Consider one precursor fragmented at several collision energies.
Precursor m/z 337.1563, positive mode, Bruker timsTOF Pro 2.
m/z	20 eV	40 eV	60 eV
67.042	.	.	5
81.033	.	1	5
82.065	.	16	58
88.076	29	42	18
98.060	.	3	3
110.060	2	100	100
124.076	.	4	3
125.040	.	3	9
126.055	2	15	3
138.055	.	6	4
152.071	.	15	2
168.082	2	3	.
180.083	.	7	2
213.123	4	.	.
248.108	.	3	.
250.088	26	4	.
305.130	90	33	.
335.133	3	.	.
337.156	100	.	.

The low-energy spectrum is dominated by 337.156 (C17H22FN2O4+), the high-energy spectrum by 110.060 (C6H8NO+).
adduct: [M+H]+
formula: C17H21FN2O4
name: 4-(9-fluoro-2,3,4,5-tetrahydro-1,4-benzoxazepine-4-carbonyl)-1-(2-methoxyethyl)pyrrolidin-2-one
smiles: COCCN1CC(C(=O)N2CCOc3c(F)cccc3C2)CC1=O
